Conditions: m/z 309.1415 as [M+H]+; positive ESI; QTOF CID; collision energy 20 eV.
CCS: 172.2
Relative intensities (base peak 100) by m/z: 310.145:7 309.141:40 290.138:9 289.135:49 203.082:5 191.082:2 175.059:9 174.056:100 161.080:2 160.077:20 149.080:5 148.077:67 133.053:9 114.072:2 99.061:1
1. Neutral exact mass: 308.1336
2. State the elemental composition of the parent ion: C16H19F2N2O2+
3. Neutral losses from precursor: FH (hydrogen fluoride) to 289.135
4. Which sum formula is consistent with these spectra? C16H18F2N2O2
5. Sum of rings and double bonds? 8
6. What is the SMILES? COc1ccc2[nH]c(C(=O)NCC3CCCC3(F)F)cc2c1
7. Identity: N-[(2,2-difluorocyclopentyl)methyl]-5-methoxy-1H-indole-2-carboxamide
